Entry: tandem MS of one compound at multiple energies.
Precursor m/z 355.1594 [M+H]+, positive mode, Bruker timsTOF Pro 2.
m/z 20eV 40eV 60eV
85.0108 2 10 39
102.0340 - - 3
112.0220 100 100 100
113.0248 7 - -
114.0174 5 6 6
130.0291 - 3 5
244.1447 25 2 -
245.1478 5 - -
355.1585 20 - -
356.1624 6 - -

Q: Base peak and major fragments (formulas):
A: 244.1447 C14H18N3O+; 112.0220 C5H6NS+
Q: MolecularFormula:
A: C19H22N4OS
Q: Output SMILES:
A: Cc1ncsc1CN(C)CC1CCN(C(=O)c2ccc(C#N)cc2)C1
Q: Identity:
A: 4-[3-({methyl[(4-methyl-1,3-thiazol-5-yl)methyl]amino}methyl)pyrrolidine-1-carbonyl]benzonitrile
